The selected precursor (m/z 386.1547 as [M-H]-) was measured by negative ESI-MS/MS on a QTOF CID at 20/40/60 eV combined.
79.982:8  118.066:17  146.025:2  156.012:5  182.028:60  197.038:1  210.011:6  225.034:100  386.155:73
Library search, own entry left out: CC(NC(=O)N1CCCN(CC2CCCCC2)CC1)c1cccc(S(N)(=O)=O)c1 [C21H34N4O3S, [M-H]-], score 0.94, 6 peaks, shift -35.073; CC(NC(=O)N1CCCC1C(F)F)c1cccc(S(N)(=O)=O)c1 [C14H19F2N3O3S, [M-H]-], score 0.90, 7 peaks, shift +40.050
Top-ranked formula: C20H25N3O3S
MS2 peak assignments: 225.034 C9H9N2O3S-; 182.028 C8H8NO2S-; 156.012 C6H6NO2S-; 118.066 C8H8N-; 79.982 H2NO2S-
Report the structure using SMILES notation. CC(NC(=O)N1CCC(c2ccccc2)CC1)c1cccc(S(N)(=O)=O)c1
Name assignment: 4-phenyl-N-[1-(3-sulfamoylphenyl)ethyl]piperidine-1-carboxamide
